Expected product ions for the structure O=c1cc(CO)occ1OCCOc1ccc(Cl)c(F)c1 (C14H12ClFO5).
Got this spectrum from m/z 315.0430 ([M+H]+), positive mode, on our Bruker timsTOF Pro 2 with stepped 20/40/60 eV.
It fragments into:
strong:
143.0346, 169.0502, 315.0432 [C14H13ClFO5+]
medium:
109.0457 [C7H6F+]
weak:
83.0297 [C5H4F+], 97.0291, 108.9849, 137.0408 [C8H6FO+], 138.0490 [C8H7FO+], 173.0172 [C8H7ClFO+]
Collision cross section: 169.1
